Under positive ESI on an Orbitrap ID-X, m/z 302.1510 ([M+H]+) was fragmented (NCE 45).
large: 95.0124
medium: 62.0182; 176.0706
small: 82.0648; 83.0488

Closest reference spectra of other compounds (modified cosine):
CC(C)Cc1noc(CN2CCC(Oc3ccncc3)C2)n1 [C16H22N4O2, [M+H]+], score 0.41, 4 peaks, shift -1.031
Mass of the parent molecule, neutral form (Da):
301.1426
Which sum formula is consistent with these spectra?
C16H19N3O3
Formula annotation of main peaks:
176.0706 C10H10NO2+, 95.0124 C5H3O2+
RDB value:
9
Translate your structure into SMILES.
O=C(c1ccco1)N1CCC(Cc2nc(C3CC3)no2)CC1
